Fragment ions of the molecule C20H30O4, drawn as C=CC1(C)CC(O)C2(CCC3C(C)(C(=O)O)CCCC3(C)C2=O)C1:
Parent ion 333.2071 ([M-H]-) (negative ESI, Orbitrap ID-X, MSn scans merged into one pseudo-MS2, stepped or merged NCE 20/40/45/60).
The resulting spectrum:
#mz, Rel. Int., ion
95.0502, 67, C6H7O-
97.0658, 510, C6H9O-
191.1438, 50, C13H19O-
235.1331, 589, C14H19O3-
289.1794, 36, C18H25O3-
289.2159, 22, C19H29O2-
333.2050, 999, C20H29O4-
